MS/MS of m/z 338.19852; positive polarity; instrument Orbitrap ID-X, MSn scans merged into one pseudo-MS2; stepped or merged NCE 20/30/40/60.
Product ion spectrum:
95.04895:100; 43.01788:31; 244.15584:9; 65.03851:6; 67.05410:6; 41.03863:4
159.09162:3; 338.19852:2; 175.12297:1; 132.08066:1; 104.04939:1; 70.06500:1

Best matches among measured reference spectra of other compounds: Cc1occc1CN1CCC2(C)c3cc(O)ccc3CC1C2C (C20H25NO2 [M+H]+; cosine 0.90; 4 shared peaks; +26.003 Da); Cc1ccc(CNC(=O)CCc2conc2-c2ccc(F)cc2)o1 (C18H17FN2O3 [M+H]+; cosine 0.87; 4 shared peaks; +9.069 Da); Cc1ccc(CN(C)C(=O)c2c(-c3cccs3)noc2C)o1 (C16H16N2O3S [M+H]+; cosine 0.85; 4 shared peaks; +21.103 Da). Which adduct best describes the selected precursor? [M+H]+. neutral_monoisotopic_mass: 337.1903. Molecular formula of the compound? C19H23N5O. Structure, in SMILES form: Cc1ccc(Cn2cc(CN3CCN(c4ccccc4)CC3)nn2)o1.
